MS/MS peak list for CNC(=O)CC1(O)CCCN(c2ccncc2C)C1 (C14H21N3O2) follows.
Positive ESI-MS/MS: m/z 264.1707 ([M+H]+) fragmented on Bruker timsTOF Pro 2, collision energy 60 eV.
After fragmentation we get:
strong (>30%): 121.0764 [C7H9N2+] 135.0922 [C8H11N2+] 191.1182 [C11H15N2O+] 93.0576 [C6H7N+] 94.0652 [C6H8N+] 119.0608 [C7H7N2+] 133.0764 [C8H9N2+]
medium (5-30%): 109.0761 [C6H9N2+] 108.0684 [C6H8N2+] 163.0870 [C9H11N2O+] 147.0919 [C9H11N2+] 118.0657 [C8H8N+]
CCS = 160.2
